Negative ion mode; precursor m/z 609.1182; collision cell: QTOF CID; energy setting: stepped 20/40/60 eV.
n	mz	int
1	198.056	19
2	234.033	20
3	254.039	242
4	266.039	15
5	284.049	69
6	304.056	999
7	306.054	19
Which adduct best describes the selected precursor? [2M-H]-
MONOISOTOPIC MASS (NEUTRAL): 305.0630
Chemical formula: C13H14ClF2NO3
Looking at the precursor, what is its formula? C26H27Cl2F4N2O6-
Suggested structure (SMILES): O=C(c1cc(O)ccc1Cl)N1CCC(F)(F)C(CO)C1
